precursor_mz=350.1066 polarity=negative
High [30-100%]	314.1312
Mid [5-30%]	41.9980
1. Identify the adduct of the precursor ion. [M+HCOO]-
2. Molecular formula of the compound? C16H19NO3S
3. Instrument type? Orbitrap ID-X
4. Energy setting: merged NCE 15/20/60
